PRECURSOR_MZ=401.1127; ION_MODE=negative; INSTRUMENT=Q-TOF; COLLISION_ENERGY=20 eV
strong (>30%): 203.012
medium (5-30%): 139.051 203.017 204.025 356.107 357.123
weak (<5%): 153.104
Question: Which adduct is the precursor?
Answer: [M+HCOO]-
Question: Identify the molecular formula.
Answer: C14H20N4O5S
Question: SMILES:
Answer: n1(C)c(=O)c(S(=O)(=O)N2CCCC2C(=O)NC2CC2)cn(C)c1=O
